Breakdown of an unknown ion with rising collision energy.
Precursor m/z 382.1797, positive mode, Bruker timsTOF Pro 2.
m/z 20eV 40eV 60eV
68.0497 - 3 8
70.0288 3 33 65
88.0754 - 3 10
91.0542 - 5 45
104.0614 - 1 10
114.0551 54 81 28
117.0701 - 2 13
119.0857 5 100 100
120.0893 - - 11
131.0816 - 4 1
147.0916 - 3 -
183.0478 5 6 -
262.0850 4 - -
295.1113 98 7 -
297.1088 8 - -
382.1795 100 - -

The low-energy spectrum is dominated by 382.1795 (C18H28N3O4S+), the high-energy spectrum by 119.0857 (C9H11+).
ADDUCT	[M+H]+
FRAGMENTS	295.1113 C14H19N2O3S+, 119.0857 C9H11+, 117.0701 C9H9+, 114.0551 C5H8NO2+, 104.0614 C8H8+, 88.0754 C4H10NO+, 70.0288 C3H4NO+
FORMULA	C18H27N3O4S
SMILES	Cc1cc(C)c(S(=O)(=O)N2CCN(C(=O)N3CCOCC3)CC2)c(C)c1
